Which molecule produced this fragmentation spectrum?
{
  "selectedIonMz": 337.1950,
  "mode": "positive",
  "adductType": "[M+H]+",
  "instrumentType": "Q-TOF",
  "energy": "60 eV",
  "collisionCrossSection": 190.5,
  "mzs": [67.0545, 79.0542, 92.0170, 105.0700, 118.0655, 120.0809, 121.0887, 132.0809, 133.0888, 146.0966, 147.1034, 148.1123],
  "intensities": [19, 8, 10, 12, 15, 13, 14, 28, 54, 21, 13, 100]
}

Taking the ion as [M+H]+, the neutral mass is 337.1950 - 1.0073 = 336.1877 Da.
Formula: C18H28N2O2S, +1.7 ppm, RDBE 6 (one of 32 candidates at 10 ppm).
Explaining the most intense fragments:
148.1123 C10H14N+, loss of C8H15NO2S
146.0966 C10H12N+, loss of C8H17NO2S
133.0888 C9H11N+, loss of C9H18NO2S
132.0809 C9H10N+, loss of C9H19NO2S
121.0887 C8H11N+, loss of C10H18NO2S
118.0655 C8H8N+, loss of C10H21NO2S
67.0545 C5H7+, loss of C13H22N2O2S
Fragment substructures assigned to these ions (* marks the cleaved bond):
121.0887 *NC(C)c1ccc(*)cc1
118.0655 *NC(C)c1ccc(*)cc1
67.0545 *C1(*)CCCC1
Candidate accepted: CC(NC1CCC12CCCC2)c1ccc(S(=O)(=O)N(C)C)cc1, C18H28N2O2S.
